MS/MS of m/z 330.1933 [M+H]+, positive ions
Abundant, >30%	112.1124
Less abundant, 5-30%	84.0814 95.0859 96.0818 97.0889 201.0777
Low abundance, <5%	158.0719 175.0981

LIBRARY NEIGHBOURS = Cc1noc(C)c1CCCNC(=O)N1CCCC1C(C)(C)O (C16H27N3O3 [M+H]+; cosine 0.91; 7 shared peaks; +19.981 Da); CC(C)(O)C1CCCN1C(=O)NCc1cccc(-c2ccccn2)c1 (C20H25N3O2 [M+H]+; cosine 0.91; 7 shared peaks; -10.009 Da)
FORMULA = C17H23N5O2
FRAGMENTS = 201.0777 C10H9N4O+; 112.1124 C7H14N+; 97.0889 C6H11N+
GROUPS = alcohol; urea; pyridine; pyrrolidine; pyrazole
SMILES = CC(C)(O)C1CCCN1C(=O)NCc1ccnc(-n2cccn2)c1
INSTRUMENT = Bruker timsTOF Pro 2
COLLISION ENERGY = 40 eV
CCS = 169.0
